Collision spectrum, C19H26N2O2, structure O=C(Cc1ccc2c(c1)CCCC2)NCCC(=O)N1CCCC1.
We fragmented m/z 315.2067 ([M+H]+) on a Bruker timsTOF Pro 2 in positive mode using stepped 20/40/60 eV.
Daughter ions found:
strong (>30%): 72.0810 126.0920 143.1186 145.1020 174.1285 244.1340 315.2075
medium (5-30%): 91.0544 98.0604 105.0702 117.0705 130.0778
CCS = 186.4
